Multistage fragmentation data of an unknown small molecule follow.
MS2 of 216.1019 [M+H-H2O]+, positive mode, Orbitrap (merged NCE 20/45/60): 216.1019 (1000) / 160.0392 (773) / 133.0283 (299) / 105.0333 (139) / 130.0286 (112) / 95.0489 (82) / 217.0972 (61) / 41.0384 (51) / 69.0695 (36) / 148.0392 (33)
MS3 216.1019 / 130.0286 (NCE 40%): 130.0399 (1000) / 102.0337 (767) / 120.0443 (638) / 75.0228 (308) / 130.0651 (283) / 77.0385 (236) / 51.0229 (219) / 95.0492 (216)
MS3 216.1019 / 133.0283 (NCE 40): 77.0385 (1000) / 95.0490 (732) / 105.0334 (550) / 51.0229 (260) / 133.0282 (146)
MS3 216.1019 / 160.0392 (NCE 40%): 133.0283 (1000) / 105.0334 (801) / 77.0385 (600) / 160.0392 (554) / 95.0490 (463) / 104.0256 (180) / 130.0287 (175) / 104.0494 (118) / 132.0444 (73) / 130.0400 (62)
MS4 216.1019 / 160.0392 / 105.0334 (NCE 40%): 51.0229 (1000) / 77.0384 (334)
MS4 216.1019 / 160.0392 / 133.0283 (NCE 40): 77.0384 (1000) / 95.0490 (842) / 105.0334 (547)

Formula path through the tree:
C13H14NO2+, minus C5H10O gives C8H4NO+
C13H14NO2+, minus C5H9N gives C8H5O2+
C13H14NO2+, minus C4H8 gives C9H6NO2+, minus C2HNO gives C7H5O+
C13H14NO2+, minus C4H8 gives C9H6NO2+, minus CHN gives C8H5O2+
{"formula": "C13H15NO3", "smiles": "O=C(O)c1ccccc1C(=O)N1CCCCC1"}
